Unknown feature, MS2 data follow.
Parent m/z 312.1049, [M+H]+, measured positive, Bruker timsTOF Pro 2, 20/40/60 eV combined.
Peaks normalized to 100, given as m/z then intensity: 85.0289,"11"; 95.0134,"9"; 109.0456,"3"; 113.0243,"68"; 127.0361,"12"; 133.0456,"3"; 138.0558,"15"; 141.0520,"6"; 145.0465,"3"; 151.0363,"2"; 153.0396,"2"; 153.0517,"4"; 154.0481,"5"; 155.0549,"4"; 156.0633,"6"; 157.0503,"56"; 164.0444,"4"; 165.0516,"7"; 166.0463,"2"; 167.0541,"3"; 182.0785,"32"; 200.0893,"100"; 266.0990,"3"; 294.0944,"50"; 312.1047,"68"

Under [M+H]+, neutral M equals 312.1049 - 1.0073 = 311.0976 Da.
Accurate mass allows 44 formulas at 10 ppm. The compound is C15H15F2NO4 (+2.3 ppm, 8 rings plus double bonds).
What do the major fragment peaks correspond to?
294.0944 C15H14F2NO3+, loss of water (H2O)
200.0893 C10H12F2NO+, loss of C5H4O3
182.0785 C10H10F2N+, loss of C5H6O4
157.0503 C7H9O4+, loss of C8H7F2N
127.0361 C7H5F2+, loss of C8H11NO4
Structure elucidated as O=C(O)C1CC1C(=O)N1CCOC(c2ccc(F)c(F)c2)C1; its formula is C15H15F2NO4.
